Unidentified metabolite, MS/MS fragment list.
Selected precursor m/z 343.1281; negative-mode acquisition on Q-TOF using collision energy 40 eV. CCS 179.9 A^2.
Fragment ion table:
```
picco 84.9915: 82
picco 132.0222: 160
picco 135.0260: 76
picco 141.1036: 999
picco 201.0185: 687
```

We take [M-H]-, so the intact neutral weighs 343.1281 + 1.0073 = 344.1354 Da.
70 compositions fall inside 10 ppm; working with C16H19F3N2O3 (+1.7 ppm; RDBE 7).
Can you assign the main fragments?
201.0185 C9H4F3O2-, loss of C7H14N2O
141.1036 C7H13N2O-, loss of C9H5F3O2
132.0222 C8H4O2-, loss of C8H14F3N2O
84.9915 CF3O-, loss of C15H18N2O2
Likely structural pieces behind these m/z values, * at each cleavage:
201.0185 *C(=O)Cc1ccc(OC(F)(F)F)cc1
141.1036 *N1CC(C(N)=O)CCC1C
132.0222 *Oc1ccc(CC(*)=O)cc1
84.9915 *OC(F)(F)F
Taken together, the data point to CC1CCC(C(N)=O)CN1C(=O)Cc1ccc(OC(F)(F)F)cc1 (C16H19F3N2O3).
Similar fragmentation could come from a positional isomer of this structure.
